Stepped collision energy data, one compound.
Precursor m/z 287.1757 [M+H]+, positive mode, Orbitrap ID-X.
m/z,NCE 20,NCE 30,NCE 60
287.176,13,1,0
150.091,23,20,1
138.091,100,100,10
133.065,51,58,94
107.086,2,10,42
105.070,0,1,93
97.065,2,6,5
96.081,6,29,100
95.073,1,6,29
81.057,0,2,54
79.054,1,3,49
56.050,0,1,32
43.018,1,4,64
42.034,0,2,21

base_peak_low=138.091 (C8H12NO+); base_peak_high=96.081 (C6H10N+)
Q: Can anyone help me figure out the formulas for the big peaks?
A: 150.091 C9H12NO+; 138.091 C8H12NO+; 133.065 C9H9O+; 107.086 C8H11+; 105.070 C8H9+; 96.081 C6H10N+; 95.073 C6H9N+; 81.057 C5H7N+
Q: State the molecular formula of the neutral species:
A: C17H22N2O2
Q: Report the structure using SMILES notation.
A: C(CC)(NC(=O)c1ccc(C)cc1C)c1c(C)noc1C
